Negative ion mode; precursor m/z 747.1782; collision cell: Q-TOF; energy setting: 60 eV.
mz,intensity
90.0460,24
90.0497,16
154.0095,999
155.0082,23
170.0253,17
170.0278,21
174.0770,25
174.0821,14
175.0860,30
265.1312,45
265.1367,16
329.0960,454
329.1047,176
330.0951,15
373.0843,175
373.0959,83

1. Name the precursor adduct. [2M-H]-
2. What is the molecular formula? C18H18N2O5S
3. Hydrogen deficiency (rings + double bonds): 11
4. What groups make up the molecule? carboxylic acid; amide; aniline nitrogen; sulfonamide; benzene ring
5. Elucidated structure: Cc1ccc(S(=O)(=O)N2CCCc3cc(C(N)=O)ccc32)cc1C(=O)O
